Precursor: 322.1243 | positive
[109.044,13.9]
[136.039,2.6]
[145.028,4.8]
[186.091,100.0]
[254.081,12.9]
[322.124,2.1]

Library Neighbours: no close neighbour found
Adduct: [M+H]+
Neutral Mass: 321.1165
Formula: C20H16FNO2
Smiles: c1ccccc1Oc1ccccc1NC(=O)Cc1cccc(F)c1
Name: 2-(3-fluorophenyl)-N-(2-phenoxyphenyl)acetamide
Instrument: Orbitrap ID-X
Collision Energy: 20% (normalized)
